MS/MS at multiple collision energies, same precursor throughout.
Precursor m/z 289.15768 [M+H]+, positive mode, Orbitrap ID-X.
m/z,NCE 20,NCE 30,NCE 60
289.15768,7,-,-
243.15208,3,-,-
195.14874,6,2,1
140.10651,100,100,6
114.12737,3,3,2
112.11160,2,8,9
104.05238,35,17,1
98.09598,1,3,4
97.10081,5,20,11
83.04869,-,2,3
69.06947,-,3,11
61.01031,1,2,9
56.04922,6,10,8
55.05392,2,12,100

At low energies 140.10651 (C8H14NO+) dominates the spectrum; 55.05392 (C4H7+) does so at high energies.
1. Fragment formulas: 140.10651 C8H14NO+, 104.05238 C4H10NS+, 97.10081 C7H13+, 69.06947 C5H9+, 55.05392 C4H7+
2. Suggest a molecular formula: C13H24N2O3S
3. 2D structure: CSCCC(NC(=O)N1CC(C)CC(C)C1)C(=O)O
